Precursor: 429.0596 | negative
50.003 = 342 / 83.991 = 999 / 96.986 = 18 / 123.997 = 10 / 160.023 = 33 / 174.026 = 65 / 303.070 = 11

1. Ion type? [M-H]-
2. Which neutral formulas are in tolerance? C21H14N6OS2 (-0.4 ppm), C12H11F5N6O6 (+2.0 ppm), C17H23Cl2F2O4P (-2.4 ppm), C19H20ClFO6S (+3.6 ppm), C15H25Cl2N2O4PS (+4.4 ppm); 168 CHNOPSFCl formulas within 5 ppm
3. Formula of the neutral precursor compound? C21H14N6OS2
4. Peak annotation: 160.023 C9H6NS-; 83.991 C3H2NS-
5. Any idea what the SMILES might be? s1ccnc1N=Nc1c(-c2ccccc2)[nH]n(-c2nc(-c3ccccc3)cs2)c1=O
6. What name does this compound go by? BTSA1
7. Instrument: Orbitrap ID-X
8. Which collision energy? 45% (normalized)
